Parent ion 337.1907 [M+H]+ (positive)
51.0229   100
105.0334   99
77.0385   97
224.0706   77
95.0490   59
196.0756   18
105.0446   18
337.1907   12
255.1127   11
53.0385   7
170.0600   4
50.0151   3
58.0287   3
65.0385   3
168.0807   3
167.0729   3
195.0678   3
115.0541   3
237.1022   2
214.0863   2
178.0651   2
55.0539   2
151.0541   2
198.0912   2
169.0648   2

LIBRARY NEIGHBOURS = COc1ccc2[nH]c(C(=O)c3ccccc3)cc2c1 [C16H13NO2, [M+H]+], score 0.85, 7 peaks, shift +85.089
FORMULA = C21H24N2O2
GROUPS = amide, benzene ring
SMILES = N(C)(C(=O)c1cccc(NC(=O)c2ccccc2)c1)C1CCCCC1
INSTRUMENT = Orbitrap ID-X, MSn scans merged into one pseudo-MS2
COLLISION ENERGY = NCE 20/30/40/60 merged
